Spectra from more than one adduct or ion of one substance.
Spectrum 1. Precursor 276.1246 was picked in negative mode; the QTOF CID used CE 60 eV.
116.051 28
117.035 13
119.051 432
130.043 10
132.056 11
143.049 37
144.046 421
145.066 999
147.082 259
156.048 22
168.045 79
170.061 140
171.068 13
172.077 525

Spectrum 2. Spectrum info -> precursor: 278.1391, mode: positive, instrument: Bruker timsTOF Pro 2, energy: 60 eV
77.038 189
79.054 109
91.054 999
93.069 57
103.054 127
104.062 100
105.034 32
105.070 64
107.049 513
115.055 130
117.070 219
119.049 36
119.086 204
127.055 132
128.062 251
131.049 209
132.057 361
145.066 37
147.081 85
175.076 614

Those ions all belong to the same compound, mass 277.1319 from 276.1246 as [M-H]-, 277.1318 from 278.1391 as [M+H]+.
Q: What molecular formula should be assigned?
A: C15H19NO4
Q: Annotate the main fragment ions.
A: from the [M-H]- precursor, 172.077 C11H10NO-; 147.082 C10H11O-; 145.066 C10H9O-; 144.046 C9H6NO-; 119.051 C8H7O-
Q: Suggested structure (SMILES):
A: COC(=O)CCNC(=O)c1cc2c(cc1O)CCCC2
Q: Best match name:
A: methyl 3-[(3-hydroxy-5,6,7,8-tetrahydronaphthalen-2-yl)formamido]propanoate
